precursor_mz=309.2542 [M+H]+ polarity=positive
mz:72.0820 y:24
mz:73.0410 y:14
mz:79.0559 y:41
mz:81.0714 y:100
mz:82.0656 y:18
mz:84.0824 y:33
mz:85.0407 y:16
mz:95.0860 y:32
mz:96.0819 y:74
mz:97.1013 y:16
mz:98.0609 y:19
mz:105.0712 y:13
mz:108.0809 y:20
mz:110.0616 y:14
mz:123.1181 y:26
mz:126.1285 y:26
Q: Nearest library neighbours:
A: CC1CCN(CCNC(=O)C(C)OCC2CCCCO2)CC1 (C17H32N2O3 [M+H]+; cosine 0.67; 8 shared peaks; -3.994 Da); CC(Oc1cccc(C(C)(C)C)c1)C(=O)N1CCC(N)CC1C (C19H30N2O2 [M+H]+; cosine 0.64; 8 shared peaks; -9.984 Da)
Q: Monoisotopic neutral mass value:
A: 308.2464
Q: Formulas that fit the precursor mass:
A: C11H32N8S (-0.5 ppm), C18H32N2O2 (+1.8 ppm), C15H33FN2O3 (-1.9 ppm), C16H31F3N2 (+9.7 ppm), C13H30F2N6 (-10.0 ppm); 7 CHNOPSFCl formulas within 10 ppm
Q: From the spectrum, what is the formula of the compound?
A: C18H32N2O2
Q: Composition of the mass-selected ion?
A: C18H33N2O2+
Q: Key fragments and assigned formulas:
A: 96.0819 C6H10N+, 95.0860 C7H11+, 84.0824 C5H10N+, 81.0714 C6H9+, 79.0559 C6H7+
Q: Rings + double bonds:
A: 4
Q: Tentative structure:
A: CC(C)(CNC(=O)N(CC1CC1)C1CCC1)C1CCOCC1
Q: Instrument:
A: Bruker timsTOF Pro 2
Q: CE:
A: 60 eV
Q: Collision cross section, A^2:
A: 176.7
